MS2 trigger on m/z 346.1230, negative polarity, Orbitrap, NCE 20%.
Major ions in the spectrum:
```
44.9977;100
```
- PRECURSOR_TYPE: [M+HCOO]-
- Monoisotopic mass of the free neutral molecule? 301.1249
- Candidate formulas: C16H19N3OS (-0.3 ppm), C14H21FNO3P (+1.6 ppm), C11H22F2NO4P (-2.2 ppm), C9H16FN9S (+4.8 ppm); 15 CHNOPSFCl formulas within 5 ppm
- what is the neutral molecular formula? C16H19N3OS
- Resolved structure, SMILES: c1ncc(-c2cccs2)cc1CNC(=O)NC1CCCC1
